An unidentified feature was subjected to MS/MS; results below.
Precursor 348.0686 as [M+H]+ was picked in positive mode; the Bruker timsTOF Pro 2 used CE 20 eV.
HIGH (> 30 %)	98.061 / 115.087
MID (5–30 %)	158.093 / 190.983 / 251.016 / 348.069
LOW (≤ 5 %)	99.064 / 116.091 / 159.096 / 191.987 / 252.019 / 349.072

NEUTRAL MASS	347.0604
PRECURSOR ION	C14H17Cl2FN3O2+
FRAGMENTS	251.016 C9H10Cl2FN2O+, 190.983 C8H6Cl2F+, 158.093 C6H12N3O2+, 115.087 C5H11N2O+, 98.061 C5H8NO+
FORMULA	C14H16Cl2FN3O2
RDBE	7
GROUPS	lactam; urea; benzene ring; aryl fluoride; aryl chloride
SMILES	CC(NC(=O)NC1CC(=O)N(C)C1)c1cc(F)c(Cl)cc1Cl
